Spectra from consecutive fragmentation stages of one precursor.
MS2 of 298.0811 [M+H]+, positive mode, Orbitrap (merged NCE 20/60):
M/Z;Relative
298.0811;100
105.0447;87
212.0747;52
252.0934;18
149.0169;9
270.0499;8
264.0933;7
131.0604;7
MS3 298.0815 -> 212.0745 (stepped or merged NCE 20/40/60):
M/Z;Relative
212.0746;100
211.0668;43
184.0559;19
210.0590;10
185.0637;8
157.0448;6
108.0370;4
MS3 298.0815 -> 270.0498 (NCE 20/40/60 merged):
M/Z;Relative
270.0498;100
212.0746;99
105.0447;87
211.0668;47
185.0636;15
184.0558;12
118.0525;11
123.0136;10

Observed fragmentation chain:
C16H13FN3S+ -(C2H4)-> C14H9FN3S+
1. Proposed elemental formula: C16H12FN3S
2. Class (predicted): Azoles / Imidazoles
3. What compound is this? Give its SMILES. Fc1ccc(-c2nc3n(c2-c2ccncc2)CCS3)cc1
